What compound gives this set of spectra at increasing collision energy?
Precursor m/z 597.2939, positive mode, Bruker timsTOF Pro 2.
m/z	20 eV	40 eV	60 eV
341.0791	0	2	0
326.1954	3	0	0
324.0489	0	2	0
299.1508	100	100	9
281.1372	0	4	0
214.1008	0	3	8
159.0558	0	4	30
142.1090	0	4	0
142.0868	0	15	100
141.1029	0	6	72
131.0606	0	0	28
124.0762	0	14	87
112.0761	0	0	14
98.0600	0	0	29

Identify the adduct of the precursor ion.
[2M+H]+
So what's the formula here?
C16H18N4O2
Which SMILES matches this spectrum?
O=C(Cc1ccc2cn[nH]c2c1)N1CC(N2CCCC2=O)C1
